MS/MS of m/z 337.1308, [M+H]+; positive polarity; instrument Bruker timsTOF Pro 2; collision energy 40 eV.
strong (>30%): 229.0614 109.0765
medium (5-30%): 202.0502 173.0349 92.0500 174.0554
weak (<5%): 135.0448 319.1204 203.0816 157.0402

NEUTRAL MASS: 336.1222
FORMULA: C18H16N4O3
FRAGMENTS: 229.0614 C12H9N2O3+, 173.0349 C9H5N2O2+, 135.0448 C8H7O2+, 109.0765 C6H9N2+, 92.0500 C6H6N+
SMILES: Cc1cccc(NC(=O)c2c[nH]nc2-c2ccc3c(c2)OCCO3)n1
